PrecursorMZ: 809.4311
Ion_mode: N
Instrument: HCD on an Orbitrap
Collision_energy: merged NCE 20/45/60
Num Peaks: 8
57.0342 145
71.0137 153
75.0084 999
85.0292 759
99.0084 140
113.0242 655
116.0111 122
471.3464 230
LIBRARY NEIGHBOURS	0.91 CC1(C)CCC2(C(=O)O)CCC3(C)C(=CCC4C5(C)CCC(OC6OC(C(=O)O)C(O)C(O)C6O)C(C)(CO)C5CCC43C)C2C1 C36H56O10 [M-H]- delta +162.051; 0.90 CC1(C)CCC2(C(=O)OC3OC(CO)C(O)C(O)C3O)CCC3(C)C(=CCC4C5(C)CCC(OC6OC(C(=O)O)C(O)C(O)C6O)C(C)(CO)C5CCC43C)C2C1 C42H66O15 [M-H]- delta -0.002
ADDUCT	[M-H]-
FORMULA	C42H66O15
DIAGNOSTIC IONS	113.0242 = hexuronic-acid or hexose ring fragment
SMILES	CC1(C)CCC2(C(=O)OC3OC(CO)C(O)C(O)C3O)CCC3(C)C(=CCC4C5(C)CC(O)C(OC6OC(C(=O)O)C(O)C(O)C6O)C(C)(C)C5CCC43C)C2C1
REPORTED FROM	Galium rivale
